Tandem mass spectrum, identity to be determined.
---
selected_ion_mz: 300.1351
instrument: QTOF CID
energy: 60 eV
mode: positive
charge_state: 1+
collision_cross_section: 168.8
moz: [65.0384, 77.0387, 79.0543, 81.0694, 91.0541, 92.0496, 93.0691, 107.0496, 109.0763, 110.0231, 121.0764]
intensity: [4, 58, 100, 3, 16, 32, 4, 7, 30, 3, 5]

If [M+H]+ is correct, the neutral compound is 300.1351 - 1.0073 = 299.1278 Da.
Accurate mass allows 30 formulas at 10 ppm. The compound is C16H17N3O3 (+2.8 ppm, 10 rings plus double bonds).
Main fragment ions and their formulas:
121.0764 C7H9N2+, loss of C9H9NO3
109.0763 C6H9N2+, loss of C10H9NO3
107.0496 C7H7O+, loss of C9H11N3O2
92.0496 C6H6N+, loss of C10H12N2O3
91.0541 C7H7+, loss of C9H11N3O3
79.0543 C6H7+, loss of C10H11N3O3
77.0387 C6H5+, loss of C10H13N3O3
Annotation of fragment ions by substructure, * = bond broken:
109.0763 *Nc1cccc(C)n1
92.0496 *c1cccc(C)n1
79.0543 *C1CC=CCC1*
77.0387 *C1CC=CCC1*
Identity: 2-(1,3-dioxo-2,3,3a,4,7,7a-hexahydro-1H-isoindol-2-yl)-N-(6-methylpyridin-2-yl)acetamide, C16H17N3O3, structure N1(CC(=O)Nc2cccc(C)n2)C(=O)C2CC=CCC2C1=O.
